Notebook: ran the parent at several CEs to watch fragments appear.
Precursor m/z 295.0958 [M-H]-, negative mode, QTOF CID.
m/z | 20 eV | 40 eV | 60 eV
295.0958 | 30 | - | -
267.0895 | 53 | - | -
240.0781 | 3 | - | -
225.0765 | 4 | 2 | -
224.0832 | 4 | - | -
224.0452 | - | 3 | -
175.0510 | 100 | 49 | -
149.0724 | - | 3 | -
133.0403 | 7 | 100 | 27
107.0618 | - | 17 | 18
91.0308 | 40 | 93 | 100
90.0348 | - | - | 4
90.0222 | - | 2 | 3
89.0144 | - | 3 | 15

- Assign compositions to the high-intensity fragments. 175.0510 C9H7N2O2-, 133.0403 C7H5N2O-, 107.0618 C6H7N2-
- Determine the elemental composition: C14H12N6O2
- Putative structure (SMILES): CC(=O)Nc1cccc(NC(=O)c2ccc3nnnn3c2)c1
